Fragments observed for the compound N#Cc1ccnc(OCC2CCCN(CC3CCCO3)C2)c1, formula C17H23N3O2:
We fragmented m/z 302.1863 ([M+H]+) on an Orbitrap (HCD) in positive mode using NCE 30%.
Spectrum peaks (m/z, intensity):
85.065 / 6% (C5H9O+); 98.096 / 5% (C6H12N+); 123.055 / 18%; 128.107 / 27% (C7H14NO+); 138.127 / 2% (C9H16N+); 182.154 / 100% (C11H20NO+); 218.129 / 3% (C12H16N3O+); 302.186 / 34% (C17H24N3O2+)
